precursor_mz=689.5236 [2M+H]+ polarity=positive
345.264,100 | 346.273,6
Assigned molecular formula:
C20H32N4O
Interpreted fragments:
345.264 C20H33N4O+
MS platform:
Bruker timsTOF Pro 2
CE:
20 eV
CCS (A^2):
287.4
